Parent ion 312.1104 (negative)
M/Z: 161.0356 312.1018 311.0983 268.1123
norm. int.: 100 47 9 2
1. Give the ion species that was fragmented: [M-H]-
2. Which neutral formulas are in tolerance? C15H15N5O3 (+0.6 ppm), C13H17F2N5S (+1.3 ppm), C8H21ClN7O2P (-2.0 ppm), C15H20FNO3S (+9.2 ppm); 36 CHNOPSFCl formulas within 10 ppm
3. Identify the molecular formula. C15H15N5O3
4. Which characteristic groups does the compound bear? amide; benzene ring; pyrazole; pyrimidine
5. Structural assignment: Cn1nccc1NC(=O)CCn1c(=O)[nH]c(=O)c2ccccc21
6. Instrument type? Bruker timsTOF Pro 2
7. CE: 20 eV
8. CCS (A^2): 239.6
